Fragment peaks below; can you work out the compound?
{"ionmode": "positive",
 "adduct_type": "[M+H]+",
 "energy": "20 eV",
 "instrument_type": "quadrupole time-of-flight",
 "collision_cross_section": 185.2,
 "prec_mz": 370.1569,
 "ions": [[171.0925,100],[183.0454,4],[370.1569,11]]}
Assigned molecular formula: C20H20FN3O3
What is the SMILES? COc1ccc(F)c(C(=O)NC(C)c2ccccc2-n2cccn2)c1OC
Which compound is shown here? 6-fluoro-2,3-dimethoxy-N-{1-[2-(1H-pyrazol-1-yl)phenyl]ethyl}benzamide
